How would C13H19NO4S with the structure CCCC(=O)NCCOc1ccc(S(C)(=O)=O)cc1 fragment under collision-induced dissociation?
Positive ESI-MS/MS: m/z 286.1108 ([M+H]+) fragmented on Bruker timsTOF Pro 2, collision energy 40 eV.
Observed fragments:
big peaks:
114.0920 [C6H12NO+]
mid-size peaks:
94.0420 [C6H6O+]; 119.0488 [C8H7O+]; 120.0575 [C8H8O+]; 173.0270 [C7H9O3S+]; 216.0691 [C9H14NO3S+]
small peaks:
92.0257 [C6H4O+]; 135.0687 [C8H9NO+]; 199.0429 [C9H11O3S+]
CCS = 166.1
